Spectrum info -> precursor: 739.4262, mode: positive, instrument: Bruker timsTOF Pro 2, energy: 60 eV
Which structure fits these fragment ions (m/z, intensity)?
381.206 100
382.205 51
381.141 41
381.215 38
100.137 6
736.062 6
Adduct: [2M+Na]+
Best-fit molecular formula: C20H27FN4O
Precursor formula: C40H54F2N8NaO2+
